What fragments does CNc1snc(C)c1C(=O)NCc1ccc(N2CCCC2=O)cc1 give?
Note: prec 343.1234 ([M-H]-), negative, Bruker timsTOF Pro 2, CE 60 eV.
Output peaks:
(65.0147 7); (65.0170 4); (70.9849 83); (96.9865 19); (98.0086 9); (112.0110 100); (127.0327 17)
